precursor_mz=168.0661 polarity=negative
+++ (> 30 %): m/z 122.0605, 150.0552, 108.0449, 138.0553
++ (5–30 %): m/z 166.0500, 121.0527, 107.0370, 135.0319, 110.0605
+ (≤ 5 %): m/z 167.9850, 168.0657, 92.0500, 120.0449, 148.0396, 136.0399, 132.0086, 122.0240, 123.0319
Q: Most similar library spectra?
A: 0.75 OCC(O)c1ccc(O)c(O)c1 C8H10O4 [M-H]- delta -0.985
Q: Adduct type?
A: [M-H]-
Q: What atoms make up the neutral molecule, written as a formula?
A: C8H11NO3
Q: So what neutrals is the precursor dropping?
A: H2O (water) to 150.0552, CH2O (formaldehyde) to 138.0553
Q: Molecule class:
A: Pyridoxines
Q: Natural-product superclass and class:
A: Alkaloids; Nicotinic acid alkaloids; Pyridine alkaloids
Q: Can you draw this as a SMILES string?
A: Cc1ncc(CO)c(CO)c1O
Q: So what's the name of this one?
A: pyridoxine
Q: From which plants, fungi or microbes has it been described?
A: Homo sapiens, Escherichia coli
Q: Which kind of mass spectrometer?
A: Orbitrap ID-X
Q: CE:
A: NCE 30%
